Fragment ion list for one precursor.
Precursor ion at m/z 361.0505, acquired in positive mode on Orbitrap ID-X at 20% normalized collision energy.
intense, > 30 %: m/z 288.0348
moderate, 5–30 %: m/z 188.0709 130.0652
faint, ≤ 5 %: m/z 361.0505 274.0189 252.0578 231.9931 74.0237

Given [M+H]+, one obtains M = 361.0505 - 1.0073 = 360.0432 Da.
Elemental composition C18H14Cl2N2O2 (0.0 ppm, RDBE 12), picked from 77 formulas within 5 ppm.
Proposed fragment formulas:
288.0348 C16H12Cl2N+, loss of C2H3NO2
188.0709 C11H10NO2+, loss of C7H5Cl2N
130.0652 C9H8N+, loss of C9H7Cl2NO2; indolylmethyl (quinolinium)
Q: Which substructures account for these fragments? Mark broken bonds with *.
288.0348 *Cc1c(C(*)c2ccc(Cl)cc2Cl)[nH]c2ccccc12
188.0709 *c1[nH]c2ccccc2c1CC(*)C(=O)O
130.0652 *Cc1c(*)[nH]c2ccccc12
We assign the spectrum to GNF-Pf-4188, formula C18H14Cl2N2O2, SMILES O=C(O)C1Cc2c([nH]c3ccccc23)C(c2ccc(Cl)cc2Cl)N1.
Ontology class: Alkaloids and derivatives / Harmala alkaloids
